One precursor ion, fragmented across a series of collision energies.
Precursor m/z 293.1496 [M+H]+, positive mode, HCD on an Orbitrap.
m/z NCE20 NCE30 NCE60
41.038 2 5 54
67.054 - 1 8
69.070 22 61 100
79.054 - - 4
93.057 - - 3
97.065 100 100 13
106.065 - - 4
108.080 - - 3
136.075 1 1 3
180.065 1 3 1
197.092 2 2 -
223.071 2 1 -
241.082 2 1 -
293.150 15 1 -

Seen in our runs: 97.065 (C6H9O+) tops the low-energy scan, 69.070 (C5H9+) tops the high-energy scan.
1. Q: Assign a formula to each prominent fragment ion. 97.065 C6H9O+; 69.070 C5H9+; 41.038 C3H5+
2. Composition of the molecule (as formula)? C15H20N2O4
3. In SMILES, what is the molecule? CCC1(C(=O)N2CCC(c3cc(C(=O)O)on3)CC2)CC1
